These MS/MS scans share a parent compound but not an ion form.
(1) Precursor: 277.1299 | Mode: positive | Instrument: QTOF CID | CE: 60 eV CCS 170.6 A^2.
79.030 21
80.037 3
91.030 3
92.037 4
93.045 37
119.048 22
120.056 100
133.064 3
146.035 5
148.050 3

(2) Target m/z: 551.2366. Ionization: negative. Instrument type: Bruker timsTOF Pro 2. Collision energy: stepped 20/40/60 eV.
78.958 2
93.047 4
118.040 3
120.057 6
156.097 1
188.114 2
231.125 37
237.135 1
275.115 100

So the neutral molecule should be 276.1226 from 277.1299 as [M+H]+; 276.1219 from 551.2366 as [2M-H]-.
{"formula": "C13H16N4O3", "fragments": "from the [2M-H]- precursor, 275.115 C13H15N4O3-, 231.125 C12H15N4O-, 120.057 C6H6N3-", "smiles": "CCCCC(NC(=O)c1cnc2cccnn12)C(=O)O"}
